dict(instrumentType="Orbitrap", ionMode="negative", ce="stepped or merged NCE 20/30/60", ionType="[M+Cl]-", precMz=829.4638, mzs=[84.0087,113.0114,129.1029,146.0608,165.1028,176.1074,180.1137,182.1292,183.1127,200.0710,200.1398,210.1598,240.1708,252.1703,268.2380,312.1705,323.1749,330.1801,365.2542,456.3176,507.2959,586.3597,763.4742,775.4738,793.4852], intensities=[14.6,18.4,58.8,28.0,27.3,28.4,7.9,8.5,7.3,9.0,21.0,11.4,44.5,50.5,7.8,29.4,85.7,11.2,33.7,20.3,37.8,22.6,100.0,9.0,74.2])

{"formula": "C43H66N6O8", "smiles": "CCN(CC)CCCCC(NC(=O)C(CC(C)C)NC(=O)C(C)NC(=O)C(Cc1ccccc1)NC(=O)c1ccc(C(C)(C)C)cc1)C(=O)NC(CO)C(=O)OC"}
